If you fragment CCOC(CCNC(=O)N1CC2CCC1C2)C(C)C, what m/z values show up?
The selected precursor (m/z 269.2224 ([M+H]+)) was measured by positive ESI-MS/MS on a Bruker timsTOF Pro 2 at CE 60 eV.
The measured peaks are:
{"mz": [77.0391, 79.0548, 80.0504, 81.0702, 96.0815, 98.0969, 124.0757], "intensity": [0.28, 0.74, 0.97, 1.00, 0.15, 0.03, 0.11]}
